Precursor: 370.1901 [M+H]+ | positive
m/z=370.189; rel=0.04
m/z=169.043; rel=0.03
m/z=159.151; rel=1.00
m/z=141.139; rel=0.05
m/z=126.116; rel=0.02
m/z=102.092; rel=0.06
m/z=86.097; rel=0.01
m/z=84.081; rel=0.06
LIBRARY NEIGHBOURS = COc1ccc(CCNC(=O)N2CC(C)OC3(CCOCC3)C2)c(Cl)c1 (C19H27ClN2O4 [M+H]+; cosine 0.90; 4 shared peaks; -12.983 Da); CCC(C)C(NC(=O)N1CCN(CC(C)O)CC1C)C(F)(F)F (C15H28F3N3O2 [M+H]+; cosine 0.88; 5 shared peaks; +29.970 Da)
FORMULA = C18H28ClN3O3
SMILES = COc1ccc(CCNC(=O)N2CCN(CC(C)O)C(C)C2)c(Cl)c1
NAME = N-[2-(2-chloro-4-methoxyphenyl)ethyl]-4-(2-hydroxypropyl)-3-methylpiperazine-1-carboxamide
INSTRUMENT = Bruker timsTOF Pro 2
COLLISION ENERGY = stepped 20/40/60 eV
CCS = 179.9
